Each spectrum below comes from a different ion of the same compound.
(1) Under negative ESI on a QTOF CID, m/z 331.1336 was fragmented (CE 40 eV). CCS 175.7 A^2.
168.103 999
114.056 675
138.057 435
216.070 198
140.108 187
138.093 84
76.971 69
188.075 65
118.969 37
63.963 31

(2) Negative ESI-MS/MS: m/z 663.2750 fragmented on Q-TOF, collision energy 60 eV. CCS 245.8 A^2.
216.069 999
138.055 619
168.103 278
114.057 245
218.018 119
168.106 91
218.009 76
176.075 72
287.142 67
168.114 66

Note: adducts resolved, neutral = 332.1409 from 331.1336 as [M-H]-; 332.1411 from 663.2750 as [2M-H]-.
Candidate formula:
C14H24N2O5S
Fragment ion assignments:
from the [M-H]- precursor, 216.070 C9H14NO3S-; 188.075 C8H14NO2S-; 138.057 C7H8NO2-; 114.056 C5H8NO2-; 76.971 CHO2S-
What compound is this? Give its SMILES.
C1CC(NS(=O)(=O)CC(=O)N2CCCC2C(=O)O)CCC1C
